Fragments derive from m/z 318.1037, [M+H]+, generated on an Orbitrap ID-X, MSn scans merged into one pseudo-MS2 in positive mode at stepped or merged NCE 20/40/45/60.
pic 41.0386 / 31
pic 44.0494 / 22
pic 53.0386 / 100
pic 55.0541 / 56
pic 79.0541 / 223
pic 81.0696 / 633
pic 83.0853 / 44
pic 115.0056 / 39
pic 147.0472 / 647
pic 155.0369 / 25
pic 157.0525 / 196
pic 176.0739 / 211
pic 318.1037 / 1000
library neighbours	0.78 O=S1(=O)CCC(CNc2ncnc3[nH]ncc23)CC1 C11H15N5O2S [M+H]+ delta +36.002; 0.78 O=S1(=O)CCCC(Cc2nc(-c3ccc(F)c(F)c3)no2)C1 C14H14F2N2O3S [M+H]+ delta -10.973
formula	C13H20ClN3O2S
